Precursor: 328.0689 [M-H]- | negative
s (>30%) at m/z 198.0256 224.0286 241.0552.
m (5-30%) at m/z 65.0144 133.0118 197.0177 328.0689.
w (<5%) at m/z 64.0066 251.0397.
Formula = C15H15N5S2
Precursor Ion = C15H14N5S2-
Fragments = 241.0552 C12H9N4S-; 224.0286 C12H6N3S-
Smiles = CCNC(=S)NNc1ncnc2scc(-c3ccccc3)c12
Instrument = Orbitrap ID-X, MSn scans merged into one pseudo-MS2
Collision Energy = merged NCE 20/30/40/45/60
